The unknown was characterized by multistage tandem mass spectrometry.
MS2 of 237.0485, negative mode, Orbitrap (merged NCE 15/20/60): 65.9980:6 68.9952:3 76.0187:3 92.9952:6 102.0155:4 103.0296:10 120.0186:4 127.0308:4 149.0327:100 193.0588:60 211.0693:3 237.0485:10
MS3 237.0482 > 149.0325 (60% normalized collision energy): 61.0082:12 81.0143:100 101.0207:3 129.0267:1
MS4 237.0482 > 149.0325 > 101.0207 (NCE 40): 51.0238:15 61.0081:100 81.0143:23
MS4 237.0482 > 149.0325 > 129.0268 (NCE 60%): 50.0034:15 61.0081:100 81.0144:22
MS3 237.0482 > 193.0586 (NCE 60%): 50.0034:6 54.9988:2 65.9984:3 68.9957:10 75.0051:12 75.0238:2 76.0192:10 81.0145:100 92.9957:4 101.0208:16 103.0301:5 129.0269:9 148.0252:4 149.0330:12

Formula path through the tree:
C8H8F3N2O3- -(C3H4O3)-> C5H4F3N2- -(FHN2)-> C5H3F2-
C8H8F3N2O3- -(C3H4O3)-> C5H4F3N2- -(FH)-> C5H3F2N2-
C8H8F3N2O3- -(CO2)-> C7H8F3N2O-
Ion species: [M-H]-
Empirical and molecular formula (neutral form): C8H9F3N2O3
Give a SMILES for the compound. FC(F)(F)c1c(C(=O)O)c(C)nn1CCO
Name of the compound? 1-(2-hydroxyethyl)-3-methyl-5-(trifluoromethyl)-1H-pyrazole-4-carboxylic acid
